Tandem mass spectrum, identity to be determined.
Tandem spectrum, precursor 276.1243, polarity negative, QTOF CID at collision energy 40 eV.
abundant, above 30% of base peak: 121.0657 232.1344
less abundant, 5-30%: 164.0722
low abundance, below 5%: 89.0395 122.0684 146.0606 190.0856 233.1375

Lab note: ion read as [M-H]-, so M = 276.1243 + 1.0073 = 277.1316 Da.
Got 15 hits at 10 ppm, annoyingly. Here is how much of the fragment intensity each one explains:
C15H19NO4 +0.6 ppm, 95%
C8H19N7O2S -1.9 ppm, 94%
C9H20N5O3P +4.3 ppm, 97%
C8H16FN7O3 +6.2 ppm, 97%
Coverage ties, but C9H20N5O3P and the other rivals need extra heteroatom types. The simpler C15H19NO4 is right (+0.6 ppm; RDBE 7).
Main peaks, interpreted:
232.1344 C14H18NO2-, loss of carbon dioxide (CO2)
164.0722 C9H10NO2-, loss of C6H8O2
146.0606 C9H8NO-, loss of C6H10O3
121.0657 C8H9O-, loss of C7H9NO3
These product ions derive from COCc1ccc(C(=O)N2CCCC(C(=O)O)C2)cc1, molecular formula C15H19NO4.
